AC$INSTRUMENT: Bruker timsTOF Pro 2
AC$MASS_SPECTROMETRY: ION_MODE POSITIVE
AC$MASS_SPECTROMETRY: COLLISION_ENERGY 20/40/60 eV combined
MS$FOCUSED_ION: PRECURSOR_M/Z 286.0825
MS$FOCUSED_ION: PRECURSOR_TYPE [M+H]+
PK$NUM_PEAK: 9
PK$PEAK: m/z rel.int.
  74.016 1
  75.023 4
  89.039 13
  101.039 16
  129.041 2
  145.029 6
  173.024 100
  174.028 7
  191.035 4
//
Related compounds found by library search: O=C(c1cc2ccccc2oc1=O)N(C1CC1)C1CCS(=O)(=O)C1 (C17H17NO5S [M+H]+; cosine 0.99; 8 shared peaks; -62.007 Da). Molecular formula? C14H11N3O4. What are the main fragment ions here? 173.024 C10H5O3+, 145.029 C9H5O2+, 101.039 C8H5+. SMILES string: CCc1nonc1NC(=O)c1cc2ccccc2oc1=O. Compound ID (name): N-(4-ethyl-1,2,5-oxadiazol-3-yl)-2-oxo-2H-chromene-3-carboxamide.
